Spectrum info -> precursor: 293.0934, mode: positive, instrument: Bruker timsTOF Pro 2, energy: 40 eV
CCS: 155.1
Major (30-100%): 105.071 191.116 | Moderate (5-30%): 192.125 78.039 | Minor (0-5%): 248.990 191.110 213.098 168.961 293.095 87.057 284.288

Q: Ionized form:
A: [M+Na]+
Q: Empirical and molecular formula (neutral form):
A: C12H18N2O3S
Q: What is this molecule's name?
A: 3-(2-methanesulfonylethyl)-1-(2-phenylethyl)urea
Q: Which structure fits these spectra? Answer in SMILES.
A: CS(=O)(=O)CCNC(=O)NCCc1ccccc1
